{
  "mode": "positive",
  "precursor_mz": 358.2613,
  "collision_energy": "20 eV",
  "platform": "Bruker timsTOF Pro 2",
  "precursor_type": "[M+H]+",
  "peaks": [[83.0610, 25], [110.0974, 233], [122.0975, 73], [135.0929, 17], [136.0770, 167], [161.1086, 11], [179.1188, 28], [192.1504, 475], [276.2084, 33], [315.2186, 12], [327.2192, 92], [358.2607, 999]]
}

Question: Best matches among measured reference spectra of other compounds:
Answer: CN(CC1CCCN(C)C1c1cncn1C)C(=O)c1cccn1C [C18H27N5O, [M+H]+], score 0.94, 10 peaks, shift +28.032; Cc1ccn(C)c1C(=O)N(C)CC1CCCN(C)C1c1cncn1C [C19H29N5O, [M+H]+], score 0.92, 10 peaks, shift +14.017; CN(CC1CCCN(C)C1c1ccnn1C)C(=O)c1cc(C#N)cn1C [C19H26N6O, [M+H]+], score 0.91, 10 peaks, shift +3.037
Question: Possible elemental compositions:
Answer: C19H36ClN3O (-1.9 ppm), C14H33F2N5O3 (-3.1 ppm), C20H31N5O (+3.3 ppm), C15H31F4N5 (+6.9 ppm); 10 CHNOPSFCl formulas within 10 ppm
Question: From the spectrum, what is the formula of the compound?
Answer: C20H31N5O
Question: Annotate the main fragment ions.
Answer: 192.1504 C11H18N3+, 136.0770 C8H10NO+, 110.0974 C7H12N+
Question: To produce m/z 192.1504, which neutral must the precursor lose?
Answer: C9H14N2O
Question: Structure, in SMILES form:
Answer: CC(C)n1cccc1C(=O)N(C)CC1CCCN(C)C1c1cncn1C
